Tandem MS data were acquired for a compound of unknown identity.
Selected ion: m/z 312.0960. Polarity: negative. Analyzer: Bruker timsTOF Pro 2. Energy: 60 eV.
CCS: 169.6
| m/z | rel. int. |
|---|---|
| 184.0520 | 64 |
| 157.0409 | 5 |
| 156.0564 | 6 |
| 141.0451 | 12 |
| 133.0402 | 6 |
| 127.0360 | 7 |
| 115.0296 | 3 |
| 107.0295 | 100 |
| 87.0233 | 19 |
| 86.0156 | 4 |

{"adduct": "[M-H]-", "formula": "C17H13F2N3O", "smiles": "Cc1cc(F)c(C(=O)Nc2ccccc2-c2ncc[nH]2)cc1F"}
